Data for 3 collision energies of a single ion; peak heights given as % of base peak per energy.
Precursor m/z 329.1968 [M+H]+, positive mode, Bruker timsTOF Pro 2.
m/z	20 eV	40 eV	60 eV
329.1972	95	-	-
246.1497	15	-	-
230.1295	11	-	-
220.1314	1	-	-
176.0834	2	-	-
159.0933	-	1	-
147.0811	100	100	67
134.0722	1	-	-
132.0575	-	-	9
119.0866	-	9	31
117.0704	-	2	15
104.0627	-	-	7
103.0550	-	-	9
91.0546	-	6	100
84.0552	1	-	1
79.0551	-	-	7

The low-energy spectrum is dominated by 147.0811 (C10H11O+), the high-energy spectrum by 91.0546 (C7H7+).
Annotate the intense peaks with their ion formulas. 246.1497 C15H20NO2+, 147.0811 C10H11O+, 119.0866 C9H11+, 117.0704 C9H9+, 91.0546 C7H7+
What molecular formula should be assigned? C18H24N4O2
Which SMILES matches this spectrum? COC1CC(c2nncn2C)N(C(=O)c2ccc(C(C)C)cc2)C1
Any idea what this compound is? 3-[(2S,4R)-4-methoxy-1-[4-(propan-2-yl)benzoyl]pyrrolidin-2-yl]-4-methyl-4H-1,2,4-triazole
